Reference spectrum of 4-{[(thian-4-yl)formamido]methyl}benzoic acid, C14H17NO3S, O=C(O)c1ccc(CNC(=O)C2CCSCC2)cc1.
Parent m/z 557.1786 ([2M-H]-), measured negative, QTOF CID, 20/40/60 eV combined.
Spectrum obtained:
strong (>30%): 278.0863 [C14H16NO3S-] 234.0956 [C13H16NOS-]
medium (5-30%): 144.0505 [C6H10NOS-]
weak (<5%): 144.0456 [C9H6NO-]
